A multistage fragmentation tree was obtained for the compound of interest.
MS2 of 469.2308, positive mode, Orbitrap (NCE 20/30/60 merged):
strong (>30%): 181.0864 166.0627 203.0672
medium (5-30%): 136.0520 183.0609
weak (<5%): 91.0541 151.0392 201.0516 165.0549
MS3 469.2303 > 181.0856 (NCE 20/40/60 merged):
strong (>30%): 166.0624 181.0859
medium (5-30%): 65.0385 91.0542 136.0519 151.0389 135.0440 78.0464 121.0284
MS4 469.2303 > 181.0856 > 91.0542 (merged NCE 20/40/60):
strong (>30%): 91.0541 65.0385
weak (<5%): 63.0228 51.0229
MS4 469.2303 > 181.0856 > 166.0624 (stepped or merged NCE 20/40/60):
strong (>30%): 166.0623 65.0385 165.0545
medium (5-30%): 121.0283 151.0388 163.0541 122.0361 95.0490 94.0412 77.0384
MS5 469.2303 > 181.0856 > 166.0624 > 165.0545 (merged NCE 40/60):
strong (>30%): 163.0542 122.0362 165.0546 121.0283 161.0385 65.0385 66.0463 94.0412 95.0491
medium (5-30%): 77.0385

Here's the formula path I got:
C27H31F2N2O3+ -(C17H18F2N2)-> C10H13O3+ -(C3H6O3)-> C7H7+
C27H31F2N2O3+ -(C17H18F2N2)-> C10H13O3+ -(CH3)-> C9H10O3+ -(H)-> C9H9O3+
1. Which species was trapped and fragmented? [M+H]+
2. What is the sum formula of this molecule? C27H30F2N2O3
3. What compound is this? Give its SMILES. COc1ccc(CN2CCN(C(c3ccc(F)cc3)c3ccc(F)cc3)CC2)c(OC)c1OC
4. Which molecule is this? lomerizine
